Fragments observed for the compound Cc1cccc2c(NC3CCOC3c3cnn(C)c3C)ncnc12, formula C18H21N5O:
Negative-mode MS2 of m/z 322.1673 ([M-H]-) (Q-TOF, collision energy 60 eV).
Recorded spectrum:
78.034:3 95.062:14 116.051:4 131.062:100 141.045:58 157.079:8 158.071:40
